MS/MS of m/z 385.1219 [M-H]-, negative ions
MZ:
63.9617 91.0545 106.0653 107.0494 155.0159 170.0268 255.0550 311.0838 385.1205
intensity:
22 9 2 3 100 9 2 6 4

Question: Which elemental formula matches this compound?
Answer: C20H22N2O4S
Question: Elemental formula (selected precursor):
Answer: C20H21N2O4S-
Question: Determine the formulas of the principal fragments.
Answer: 170.0268 C7H8NO2S-; 155.0159 C7H7O2S-; 91.0545 C7H7-; 63.9617 O2S-
Question: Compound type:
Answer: Carboxylic acids and derivatives / Amino acids, peptides, and analogues
Question: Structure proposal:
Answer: CCOC(=O)C(Cc1c[nH]c2ccccc12)NS(=O)(=O)c1ccc(C)cc1
Question: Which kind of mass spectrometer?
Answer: Orbitrap ID-X
Question: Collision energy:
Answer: merged NCE 20/30/60
